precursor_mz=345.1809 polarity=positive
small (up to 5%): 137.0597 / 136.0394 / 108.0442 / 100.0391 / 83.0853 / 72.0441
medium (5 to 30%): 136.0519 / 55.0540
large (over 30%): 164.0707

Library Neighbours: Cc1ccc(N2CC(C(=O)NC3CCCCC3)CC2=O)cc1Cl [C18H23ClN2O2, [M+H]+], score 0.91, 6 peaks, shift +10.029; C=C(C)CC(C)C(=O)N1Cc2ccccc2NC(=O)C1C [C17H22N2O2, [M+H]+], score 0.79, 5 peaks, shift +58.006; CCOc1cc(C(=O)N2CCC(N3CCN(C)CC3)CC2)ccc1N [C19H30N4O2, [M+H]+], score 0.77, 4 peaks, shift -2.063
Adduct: [M+H]+
Formula: C19H24N2O4
Precursor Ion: C19H25N2O4+
Fragments: 164.0707 C9H10NO2+; 136.0519 C8H8O2+; 108.0442 C6H6NO+; 55.0540 C4H7+
Rdbe: 9
Groups: amide, lactam, benzene ring
Smiles: CC(NC(=O)C1CC(=O)N(c2ccc3c(c2)OCCO3)C1)C1CCC1
Instrument: Orbitrap ID-X
Collision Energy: NCE 60%
